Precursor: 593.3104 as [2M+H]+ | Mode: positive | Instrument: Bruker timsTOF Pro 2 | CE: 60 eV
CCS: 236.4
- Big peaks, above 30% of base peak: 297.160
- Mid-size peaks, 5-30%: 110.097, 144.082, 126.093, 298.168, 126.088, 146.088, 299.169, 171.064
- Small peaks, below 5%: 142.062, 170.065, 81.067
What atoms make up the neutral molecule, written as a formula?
C18H20N2O2
Contained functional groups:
amide; alcohol; benzene ring; pyridine; pyrrolidine
Top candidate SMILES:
C1(O)(C2CC2)CCN(C(=O)Cc2cnc3ccccc3c2)C1
